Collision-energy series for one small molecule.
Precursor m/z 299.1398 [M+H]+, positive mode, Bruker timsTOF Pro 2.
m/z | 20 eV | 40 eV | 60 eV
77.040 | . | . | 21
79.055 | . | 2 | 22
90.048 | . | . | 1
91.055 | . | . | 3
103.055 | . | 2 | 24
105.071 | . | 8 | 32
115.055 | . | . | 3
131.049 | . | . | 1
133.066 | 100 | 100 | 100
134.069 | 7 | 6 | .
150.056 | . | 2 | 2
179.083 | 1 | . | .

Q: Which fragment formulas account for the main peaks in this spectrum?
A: 133.066 C9H9O+, 105.071 C8H9+, 103.055 C8H7+, 79.055 C6H7+, 77.040 C6H5+
Q: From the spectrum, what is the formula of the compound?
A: C17H18N2O3
Q: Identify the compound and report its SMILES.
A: Cc1cc(=O)c(C(=O)NCc2ccc3c(c2)CCO3)cn1C
Q: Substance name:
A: N-[(2,3-dihydro-1-benzofuran-5-yl)methyl]-1,6-dimethyl-4-oxo-1,4-dihydropyridine-3-carboxamide
